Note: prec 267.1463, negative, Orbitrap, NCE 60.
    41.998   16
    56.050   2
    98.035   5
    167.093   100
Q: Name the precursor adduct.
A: [M-H]-
Q: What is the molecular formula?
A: C12H20N4O3
Q: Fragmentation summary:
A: 98.035 C3H4N3O-, 41.998 CNO-
Q: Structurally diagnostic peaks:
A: 41.998 = cyanate
Q: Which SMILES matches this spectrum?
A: CC(C)(C)OC(=O)N1CCCC(c2n[nH]c(=O)[nH]2)C1
